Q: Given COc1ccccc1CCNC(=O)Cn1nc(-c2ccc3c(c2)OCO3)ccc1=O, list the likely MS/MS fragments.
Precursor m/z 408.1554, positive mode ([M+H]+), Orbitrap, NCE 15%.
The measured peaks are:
135.080   2 C9H11O+ / 152.107   19 C9H14NO+ / 229.061   6 C12H9N2O3+ / 257.056   100 C13H9N2O4+ / 408.155   8 C22H22N3O5+
